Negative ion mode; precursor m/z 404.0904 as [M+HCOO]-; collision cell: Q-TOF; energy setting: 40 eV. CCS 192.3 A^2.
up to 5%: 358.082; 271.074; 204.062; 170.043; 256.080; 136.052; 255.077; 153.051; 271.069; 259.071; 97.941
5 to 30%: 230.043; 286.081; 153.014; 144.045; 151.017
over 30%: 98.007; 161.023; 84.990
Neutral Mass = 359.0915
Formula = C15H16F3N3O2S
Groups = urea; benzene ring; thiazole; trifluoromethyl
Smiles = CC(NC(=O)NCc1ncc(C)s1)c1ccc(OC(F)(F)F)cc1
Name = 3-[(5-methyl-1,3-thiazol-2-yl)methyl]-1-[(1S)-1-[4-(trifluoromethoxy)phenyl]ethyl]urea
